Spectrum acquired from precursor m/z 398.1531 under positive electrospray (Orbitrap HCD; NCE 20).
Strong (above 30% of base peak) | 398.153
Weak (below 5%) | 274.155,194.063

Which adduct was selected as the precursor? [M+H]+
Top-ranked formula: C21H23N3O3S
Main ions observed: 274.155 C15H20N3O2+
Substance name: 1-[2-(3,4-dimethoxyphenyl)-7,8-dihydro-4H-pyrazolo[1,5-a][1,4]diazepin-5(6H)-yl]-2-(2-thienyl)-1-ethanone
Please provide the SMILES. COc1ccc(-c2cc3n(n2)CCCN(C(=O)Cc2cccs2)C3)cc1OC
